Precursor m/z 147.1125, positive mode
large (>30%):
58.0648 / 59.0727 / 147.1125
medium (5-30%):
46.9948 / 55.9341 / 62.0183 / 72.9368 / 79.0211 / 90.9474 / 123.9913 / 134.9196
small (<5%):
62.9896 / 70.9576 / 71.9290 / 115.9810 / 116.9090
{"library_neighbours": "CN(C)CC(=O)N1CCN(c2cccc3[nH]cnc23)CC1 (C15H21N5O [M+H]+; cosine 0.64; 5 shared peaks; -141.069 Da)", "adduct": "[M+H]+", "formula": "C6H15N2O2+", "class": "Amino acids, peptides, and analogues", "name": "Mildronate", "smiles": "C[N+](C)(C)NCCC(=O)O", "instrument": "Orbitrap ID-X", "collision_energy": "merged NCE 20/30/60"}
